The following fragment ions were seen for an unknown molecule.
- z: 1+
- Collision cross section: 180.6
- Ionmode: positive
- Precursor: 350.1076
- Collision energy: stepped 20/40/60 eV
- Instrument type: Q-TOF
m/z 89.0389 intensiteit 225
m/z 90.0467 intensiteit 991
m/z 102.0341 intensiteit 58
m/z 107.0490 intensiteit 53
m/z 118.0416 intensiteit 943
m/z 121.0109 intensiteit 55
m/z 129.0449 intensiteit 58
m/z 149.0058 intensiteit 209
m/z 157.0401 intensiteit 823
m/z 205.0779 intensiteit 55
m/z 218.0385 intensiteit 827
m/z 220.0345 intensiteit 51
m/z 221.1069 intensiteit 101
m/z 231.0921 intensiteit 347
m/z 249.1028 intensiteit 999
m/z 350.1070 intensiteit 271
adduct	[M+H]+
formula	C18H15N5OS
smiles	Cc1ccc(C#N)cc1NC(=O)c1ccc(CSc2nnc[nH]2)cc1
name	N-(5-cyano-2-methylphenyl)-4-[(4H-1,2,4-triazol-3-ylsulfanyl)methyl]benzamide
